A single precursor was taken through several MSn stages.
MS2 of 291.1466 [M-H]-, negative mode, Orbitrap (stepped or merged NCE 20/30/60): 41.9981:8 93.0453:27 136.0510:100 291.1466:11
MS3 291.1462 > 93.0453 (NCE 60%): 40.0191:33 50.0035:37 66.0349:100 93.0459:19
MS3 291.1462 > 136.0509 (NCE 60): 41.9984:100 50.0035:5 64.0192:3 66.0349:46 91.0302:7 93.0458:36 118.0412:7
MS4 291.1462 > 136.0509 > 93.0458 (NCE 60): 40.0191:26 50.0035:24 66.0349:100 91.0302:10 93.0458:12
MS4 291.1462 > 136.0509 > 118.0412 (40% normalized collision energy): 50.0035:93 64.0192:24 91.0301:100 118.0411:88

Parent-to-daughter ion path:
C14H19N4O3- -(C9H14N2O3)-> C5H5N2-
C14H19N4O3- -(C8H13NO2)-> C6H6N3O- -(CHNO)-> C5H5N2-
C14H19N4O3- -(C8H13NO2)-> C6H6N3O- -(H2O)-> C6H4N3-
FORMULA	C14H20N4O3
SMILES	CC1(C)CC(NC(=O)Nc2ccc(C(N)=O)nc2)CCO1
